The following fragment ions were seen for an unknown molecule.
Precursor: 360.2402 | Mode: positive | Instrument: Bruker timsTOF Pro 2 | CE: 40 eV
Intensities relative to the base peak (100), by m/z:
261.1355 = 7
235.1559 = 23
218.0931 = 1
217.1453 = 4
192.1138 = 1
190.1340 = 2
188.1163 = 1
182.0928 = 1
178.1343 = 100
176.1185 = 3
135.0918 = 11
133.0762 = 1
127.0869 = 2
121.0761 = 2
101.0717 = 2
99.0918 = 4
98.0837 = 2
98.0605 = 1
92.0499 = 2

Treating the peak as [M+H]+ leaves a neutral of 360.2402 - 1.0073 = 359.2329 Da.
Considering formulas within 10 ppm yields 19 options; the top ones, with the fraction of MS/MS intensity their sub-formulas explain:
C16H30FN5O3 -1.0 ppm, 94%
C19H29N5O2 +2.2 ppm, 100%
C17H34N3O3P -2.4 ppm, 95%
C14H30ClN9 +4.6 ppm, 93%
C14H27F2N9 -7.9 ppm, 95%
For C19H29N5O2, m/z 101.0717 corresponds to C4H9N2O+; C14H27F2N9 offers no such fragment.
The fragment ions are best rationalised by C19H29N5O2 (delta +2.2 ppm, RDBE 8).
Given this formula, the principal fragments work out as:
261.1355 C13H17N4O2+, loss of C6H13N
235.1559 C12H19N4O+, loss of C7H11NO
217.1453 C12H17N4+, loss of C7H13NO2
178.1343 C10H16N3+, loss of C9H14N2O2
135.0918 C8H11N2+, loss of C11H19N3O2
Explained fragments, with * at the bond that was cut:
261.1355 *C(=O)NCC(=O)N1CCN(Cc2ccccn2)CC1
235.1559 *NCC(=O)N1CCN(Cc2ccccn2)CC1
178.1343 *N1CCN(Cc2ccccn2)CC1
The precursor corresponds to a C19H29N5O2 species with structure O=C(NCC(=O)N1CCN(Cc2ccccn2)CC1)NC1CCCCC1.
